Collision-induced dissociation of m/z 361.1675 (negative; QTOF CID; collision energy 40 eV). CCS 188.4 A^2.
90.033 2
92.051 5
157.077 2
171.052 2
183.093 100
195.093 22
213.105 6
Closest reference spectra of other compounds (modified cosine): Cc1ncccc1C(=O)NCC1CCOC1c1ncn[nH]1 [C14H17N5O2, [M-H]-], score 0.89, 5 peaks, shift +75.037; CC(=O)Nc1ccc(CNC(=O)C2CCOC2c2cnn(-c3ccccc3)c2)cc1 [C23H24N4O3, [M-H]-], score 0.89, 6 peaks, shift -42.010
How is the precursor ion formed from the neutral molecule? [M-H]-
Monoisotopic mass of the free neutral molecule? 362.1743
Molecular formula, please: C21H22N4O2
What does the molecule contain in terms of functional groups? amide, benzene ring, pyridine, pyrazole
Write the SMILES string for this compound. Cc1cncc(CNC(=O)C2CCOC2c2cnn(-c3ccccc3)c2)c1
